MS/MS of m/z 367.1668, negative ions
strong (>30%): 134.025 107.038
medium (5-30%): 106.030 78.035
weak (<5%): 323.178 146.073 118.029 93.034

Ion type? [M-H]-
exact_mass_neutral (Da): 368.1736
MolecularFormula: C21H24N2O4
Which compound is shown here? 5-(1-benzyl-4-methylpiperidine-4-amido)-2-hydroxybenzoic acid
Inferred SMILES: C(=O)(O)c1cc(NC(=O)C2(C)CCN(Cc3ccccc3)CC2)ccc1O
MS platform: Bruker timsTOF Pro 2
Which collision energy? 60 eV
CCS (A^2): 201.3
